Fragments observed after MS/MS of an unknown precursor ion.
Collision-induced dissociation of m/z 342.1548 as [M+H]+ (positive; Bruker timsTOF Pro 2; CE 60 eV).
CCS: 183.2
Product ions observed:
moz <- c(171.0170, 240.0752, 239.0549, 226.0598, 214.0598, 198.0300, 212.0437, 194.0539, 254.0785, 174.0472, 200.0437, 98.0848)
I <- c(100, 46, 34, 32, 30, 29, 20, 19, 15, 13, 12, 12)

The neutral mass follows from [M+H]+ as 342.1548 - 1.0073 = 341.1475 Da.
42 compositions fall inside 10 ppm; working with C15H18F3N5O (+3.5 ppm; RDBE 8).
Top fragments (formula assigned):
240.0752 C11H9F3N3+, loss of C4H10N2O
239.0549 C10H6F3N4+, loss of C5H13NO
226.0598 C10H7F3N3+, loss of C5H12N2O
214.0598 C9H7F3N3+, loss of C6H12N2O
171.0170 C7H2F3N2+, loss of C8H17N3O
Likely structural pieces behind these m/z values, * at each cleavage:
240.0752 *CCN(CC*)c1nc(C(F)(F)F)ccc1C#N
171.0170 *c1nc(C(F)(F)F)ccc1C#N
The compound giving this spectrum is 2-{4-[3-cyano-6-(trifluoromethyl)pyridin-2-yl]piperazin-1-yl}-N-ethylacetamide, C15H18F3N5O, SMILES CCNC(=O)CN1CCN(c2nc(C(F)(F)F)ccc2C#N)CC1.
